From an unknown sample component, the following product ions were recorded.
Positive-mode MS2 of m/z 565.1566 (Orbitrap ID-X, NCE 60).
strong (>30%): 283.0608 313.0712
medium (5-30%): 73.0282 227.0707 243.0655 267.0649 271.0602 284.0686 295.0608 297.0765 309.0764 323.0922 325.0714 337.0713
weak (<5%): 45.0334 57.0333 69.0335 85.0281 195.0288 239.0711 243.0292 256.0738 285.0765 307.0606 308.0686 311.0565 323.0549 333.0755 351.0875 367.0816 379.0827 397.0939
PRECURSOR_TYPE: [M+H]+. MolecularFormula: C26H28O14. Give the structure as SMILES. c1(O)cc(O)c2c(=O)c(-c3ccc(O)cc3)coc2c1C1OC(CO)C(O)C(OC2OCC(O)C(O)C2O)C1O.
